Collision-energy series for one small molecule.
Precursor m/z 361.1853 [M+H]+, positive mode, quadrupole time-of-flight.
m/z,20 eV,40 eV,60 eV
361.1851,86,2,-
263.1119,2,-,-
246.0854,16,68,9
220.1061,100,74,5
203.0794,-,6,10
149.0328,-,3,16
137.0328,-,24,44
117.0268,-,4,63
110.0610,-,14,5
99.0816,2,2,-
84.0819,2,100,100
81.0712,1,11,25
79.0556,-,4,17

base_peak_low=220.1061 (C9H13F3N3+); base_peak_high=84.0819 (C5H10N+)
Q: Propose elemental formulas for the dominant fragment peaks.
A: 246.0854 C10H11F3N3O+; 220.1061 C9H13F3N3+; 149.0328 C5H4F3N2+; 137.0328 C4H4F3N2+; 84.0819 C5H10N+; 81.0712 C6H9+
Q: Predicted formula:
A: C16H23F3N4O2
Q: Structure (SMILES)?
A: O=C(NC1CCCOCC1)N1CCC(n2ccc(C(F)(F)F)n2)CC1
